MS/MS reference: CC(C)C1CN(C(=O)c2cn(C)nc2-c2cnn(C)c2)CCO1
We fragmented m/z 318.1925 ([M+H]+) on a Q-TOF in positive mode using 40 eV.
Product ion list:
[120.0564,4%] C6H6N3+ | [135.0565,2%] C7H7N2O+ | [148.0514,17%] C7H6N3O+ | [162.0670,7%] C8H8N3O+ | [174.0546,5%]
[189.0780,100%] C9H9N4O+
